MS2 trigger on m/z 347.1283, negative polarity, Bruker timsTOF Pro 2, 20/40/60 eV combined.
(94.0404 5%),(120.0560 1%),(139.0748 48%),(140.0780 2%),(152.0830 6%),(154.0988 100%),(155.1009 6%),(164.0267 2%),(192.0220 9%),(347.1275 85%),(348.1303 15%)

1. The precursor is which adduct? [M-H]-
2. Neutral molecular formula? C17H21ClN4O2
3. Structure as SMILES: COCCc1cc(NC(=O)N2CCc3cc(Cl)ccc3C2)n(C)n1
4. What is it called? 6-chloro-N-[3-(2-methoxyethyl)-1-methyl-1H-pyrazol-5-yl]-1,2,3,4-tetrahydroisoquinoline-2-carboxamide
